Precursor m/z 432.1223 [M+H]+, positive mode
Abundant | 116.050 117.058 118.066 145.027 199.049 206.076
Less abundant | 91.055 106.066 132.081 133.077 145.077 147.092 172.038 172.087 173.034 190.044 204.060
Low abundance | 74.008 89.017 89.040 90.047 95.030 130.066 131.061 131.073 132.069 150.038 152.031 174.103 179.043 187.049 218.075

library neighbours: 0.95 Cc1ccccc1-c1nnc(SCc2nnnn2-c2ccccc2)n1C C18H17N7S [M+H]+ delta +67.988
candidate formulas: C19H16F3N7S (+2.4 ppm), C16H14F5N7O2 (+4.9 ppm), C25H22NO2PS (+9.6 ppm); 229 CHNOPSFCl formulas within 10 ppm
formula: C19H16F3N7S
fragments: 206.076 C10H12N3S+, 145.027 C7H4F3+, 91.055 C7H7+
smiles: Cc1ccccc1-c1nnc(SCc2nnnn2-c2ccc(C(F)(F)F)cc2)n1C
instrument: Bruker timsTOF Pro 2
collision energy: 60 eV
ccs: 199.9
